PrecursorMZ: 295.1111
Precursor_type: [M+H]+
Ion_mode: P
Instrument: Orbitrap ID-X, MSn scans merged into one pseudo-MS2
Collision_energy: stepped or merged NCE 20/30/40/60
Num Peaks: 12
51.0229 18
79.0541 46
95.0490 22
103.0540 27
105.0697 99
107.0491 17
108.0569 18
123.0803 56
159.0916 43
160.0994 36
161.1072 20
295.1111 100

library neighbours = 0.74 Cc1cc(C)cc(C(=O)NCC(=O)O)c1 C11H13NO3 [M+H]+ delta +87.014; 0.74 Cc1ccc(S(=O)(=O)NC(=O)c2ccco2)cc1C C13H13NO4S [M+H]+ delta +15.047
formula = C14H18N2O3S
groups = sulfonamide; benzene ring
smiles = Cc1ccc(S(=O)(=O)Nc2cc(C(C)C)on2)c(C)c1
